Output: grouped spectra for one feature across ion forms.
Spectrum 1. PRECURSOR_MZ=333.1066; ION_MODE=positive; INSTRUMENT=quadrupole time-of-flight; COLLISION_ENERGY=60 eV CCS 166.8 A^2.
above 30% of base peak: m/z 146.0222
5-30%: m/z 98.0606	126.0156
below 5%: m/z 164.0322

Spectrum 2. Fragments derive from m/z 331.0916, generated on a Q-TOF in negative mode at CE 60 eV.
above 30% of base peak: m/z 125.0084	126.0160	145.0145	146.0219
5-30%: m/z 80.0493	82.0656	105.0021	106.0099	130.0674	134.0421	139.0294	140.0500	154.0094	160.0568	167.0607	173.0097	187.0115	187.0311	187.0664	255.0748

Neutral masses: 332.0993 from 333.1066 as [M+H]+; 332.0989 from 331.0916 as [M-H]-.
Formula:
C14H15F3N2O4
Main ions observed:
from the [M+H]+ precursor, 146.0222 C6H3F3N+, 98.0606 C5H8NO+
Enter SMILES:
COCC1(C(=O)O)CCCN1C(=O)c1ccc(C(F)(F)F)cn1
